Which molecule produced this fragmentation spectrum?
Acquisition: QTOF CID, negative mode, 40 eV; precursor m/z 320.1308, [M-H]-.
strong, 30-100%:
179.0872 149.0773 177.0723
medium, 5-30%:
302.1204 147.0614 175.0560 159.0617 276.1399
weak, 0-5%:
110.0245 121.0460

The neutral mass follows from [M-H]- as 320.1308 + 1.0073 = 321.1381 Da.
With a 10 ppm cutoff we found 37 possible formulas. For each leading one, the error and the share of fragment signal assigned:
C17H20FNO4 +1.4 ppm, 97%
C11H21FN5O3P +4.6 ppm, 97%
C10H17F2N7O3 +6.2 ppm, 96%
Coverage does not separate C17H20FNO4 from C11H21FN5O3P; the formula is C17H20FNO4 (+1.4 ppm, RDBE 8).
Working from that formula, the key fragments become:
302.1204 C17H17FNO3-, loss of water (H2O)
179.0872 C11H12FO-, loss of C6H7NO3
177.0723 C11H10FO-, loss of C6H9NO3
175.0560 C11H8FO-, loss of C6H11NO3
159.0617 C11H8F-, loss of C6H11NO4
149.0773 C10H10F-, loss of C7H9NO4
147.0614 C10H8F-, loss of C7H11NO4
Structural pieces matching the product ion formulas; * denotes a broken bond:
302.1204 *C(=O)C1CC1C(=O)NCC1(c2ccc(F)cc2)CCOCC1
179.0872 *C1(c2ccc(F)cc2)CCOCC1
177.0723 *C1(c2ccc(F)cc2)CCOCC1
Note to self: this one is O=C(O)C1CC1C(=O)NCC1(c2ccc(F)cc2)CCOCC1, C17H20FNO4.
